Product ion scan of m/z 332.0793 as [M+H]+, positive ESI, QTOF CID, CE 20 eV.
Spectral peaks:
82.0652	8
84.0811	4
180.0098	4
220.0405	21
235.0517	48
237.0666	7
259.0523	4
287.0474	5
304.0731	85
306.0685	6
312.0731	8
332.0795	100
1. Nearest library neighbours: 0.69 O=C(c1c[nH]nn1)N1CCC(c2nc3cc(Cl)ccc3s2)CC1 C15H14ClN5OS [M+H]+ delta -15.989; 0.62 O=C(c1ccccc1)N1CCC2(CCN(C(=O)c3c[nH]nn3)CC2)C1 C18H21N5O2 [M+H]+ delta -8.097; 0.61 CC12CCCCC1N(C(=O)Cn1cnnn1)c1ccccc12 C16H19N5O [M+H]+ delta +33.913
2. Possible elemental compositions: C12H12F3N5OS (+1.7 ppm), C16H17Cl2F2N (+4.3 ppm), C9H19ClN3O6P (+6.1 ppm), C10H16ClF2N3O5 (-7.9 ppm); 73 CHNOPSFCl formulas within 10 ppm
3. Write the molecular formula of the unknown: C12H12F3N5OS
4. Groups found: amide, piperidine, thiazole, trifluoromethyl
5. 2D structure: O=C(c1c[nH]nn1)N1CCCC(c2nc(C(F)(F)F)cs2)C1
